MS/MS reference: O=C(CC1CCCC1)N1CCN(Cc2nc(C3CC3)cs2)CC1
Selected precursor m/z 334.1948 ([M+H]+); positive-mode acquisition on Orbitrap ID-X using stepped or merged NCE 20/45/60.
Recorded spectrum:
+++ (above 30% of base peak):
278.1289; 185.0709
++ (5-30%):
292.1441; 167.0854; 159.0914; 118.0648; 98.0709; 57.0697
